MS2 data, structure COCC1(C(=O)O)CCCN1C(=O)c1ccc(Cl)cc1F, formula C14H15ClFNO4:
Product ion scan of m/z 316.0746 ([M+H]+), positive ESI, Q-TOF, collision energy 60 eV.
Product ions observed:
+++ >30%:
156.9875, 128.9910
++ 5-30%:
108.9846
+ <5%:
82.0650
Collision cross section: 163.8
